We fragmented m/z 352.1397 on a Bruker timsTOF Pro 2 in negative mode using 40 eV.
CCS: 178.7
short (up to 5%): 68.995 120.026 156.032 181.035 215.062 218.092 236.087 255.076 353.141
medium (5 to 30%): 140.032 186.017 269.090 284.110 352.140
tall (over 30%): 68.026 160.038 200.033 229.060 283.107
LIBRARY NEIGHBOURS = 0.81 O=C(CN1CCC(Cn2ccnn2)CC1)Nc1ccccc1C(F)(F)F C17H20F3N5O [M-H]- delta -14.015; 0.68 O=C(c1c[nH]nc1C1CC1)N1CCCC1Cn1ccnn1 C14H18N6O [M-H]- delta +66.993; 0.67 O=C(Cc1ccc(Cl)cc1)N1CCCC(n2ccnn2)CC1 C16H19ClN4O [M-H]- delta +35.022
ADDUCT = [M-H]-
FORMULA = C16H18F3N5O
FRAGMENTS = 283.107 C14H14F3N2O-; 160.038 C7H5F3N-; 68.026 C2H2N3-
RDBE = 9
NAME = 2-[3-(1H-1,2,3-triazol-1-yl)piperidin-1-yl]-N-[2-(trifluoromethyl)phenyl]acetamide
SMILES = O=C(CN1CCCC(n2ccnn2)C1)Nc1ccccc1C(F)(F)F
